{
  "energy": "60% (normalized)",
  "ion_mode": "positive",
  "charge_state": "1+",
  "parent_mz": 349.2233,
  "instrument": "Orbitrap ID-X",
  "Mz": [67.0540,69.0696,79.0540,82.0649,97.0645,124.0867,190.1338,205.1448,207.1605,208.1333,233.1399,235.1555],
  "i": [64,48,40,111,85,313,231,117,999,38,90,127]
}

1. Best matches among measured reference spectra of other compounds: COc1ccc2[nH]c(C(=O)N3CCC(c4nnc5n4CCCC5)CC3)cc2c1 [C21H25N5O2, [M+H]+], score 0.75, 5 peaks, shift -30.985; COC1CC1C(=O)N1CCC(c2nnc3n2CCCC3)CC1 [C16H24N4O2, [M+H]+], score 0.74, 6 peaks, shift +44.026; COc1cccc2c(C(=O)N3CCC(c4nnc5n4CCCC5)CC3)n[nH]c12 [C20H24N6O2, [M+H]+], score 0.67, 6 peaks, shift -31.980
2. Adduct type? [M+H]+
3. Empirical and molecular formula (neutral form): C18H28N4O3
4. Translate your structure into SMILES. O=C(C(O)C1CCOCC1)N1CCC(c2nnc3n2CCCC3)CC1
